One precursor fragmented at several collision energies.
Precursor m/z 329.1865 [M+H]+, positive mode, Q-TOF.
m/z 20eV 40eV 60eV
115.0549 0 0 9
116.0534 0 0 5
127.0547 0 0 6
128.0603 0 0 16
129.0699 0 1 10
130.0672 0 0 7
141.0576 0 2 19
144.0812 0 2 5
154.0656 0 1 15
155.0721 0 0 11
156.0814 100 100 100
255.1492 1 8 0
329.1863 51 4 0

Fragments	156.0814 C11H10N+; 155.0721 C8H11O3+; 154.0656 C11H8N+; 141.0576 C10H7N+
Formula	C19H24N2O3
Smiles	COC(=O)CC1(NCc2ccc3nc(C)ccc3c2)CCCOC1
Name	methyl 2-(3-{[(2-methylquinolin-6-yl)methyl]amino}oxan-3-yl)acetate
